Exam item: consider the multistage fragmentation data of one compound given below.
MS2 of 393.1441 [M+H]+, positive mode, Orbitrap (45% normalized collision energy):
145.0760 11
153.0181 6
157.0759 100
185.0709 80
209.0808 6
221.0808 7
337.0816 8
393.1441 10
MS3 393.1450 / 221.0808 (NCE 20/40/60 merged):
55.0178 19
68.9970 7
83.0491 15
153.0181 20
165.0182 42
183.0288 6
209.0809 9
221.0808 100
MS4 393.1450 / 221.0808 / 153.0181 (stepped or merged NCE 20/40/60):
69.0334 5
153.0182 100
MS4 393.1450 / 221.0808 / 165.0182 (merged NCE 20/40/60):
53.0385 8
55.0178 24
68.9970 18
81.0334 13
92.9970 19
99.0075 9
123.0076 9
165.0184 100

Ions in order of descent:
C22H21N2O5+, minus C10H8N2O gives C12H13O4+, minus C5H8 gives C7H5O4+
C22H21N2O5+, minus C10H8N2O gives C12H13O4+, minus C4H8 gives C8H5O4+
Best-fit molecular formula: C22H20N2O5. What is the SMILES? CC1(C)CC(=O)c2c(O)cc(OCC(=O)Nc3cccc4ncccc34)cc2O1.
